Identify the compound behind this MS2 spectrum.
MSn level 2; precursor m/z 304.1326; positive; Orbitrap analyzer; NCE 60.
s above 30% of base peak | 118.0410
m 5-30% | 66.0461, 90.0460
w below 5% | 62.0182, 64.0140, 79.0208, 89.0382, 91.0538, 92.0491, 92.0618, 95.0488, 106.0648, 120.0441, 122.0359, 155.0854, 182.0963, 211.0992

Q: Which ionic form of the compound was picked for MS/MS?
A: [M+H]+
Q: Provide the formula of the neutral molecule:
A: C20H17NO2
Q: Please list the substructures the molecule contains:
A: amide; benzene ring
Q: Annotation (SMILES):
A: O=C(Nc1ccccc1)c1ccc(COc2ccccc2)cc1
Q: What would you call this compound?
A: 4-(phenoxymethyl)-N-phenylbenzamide
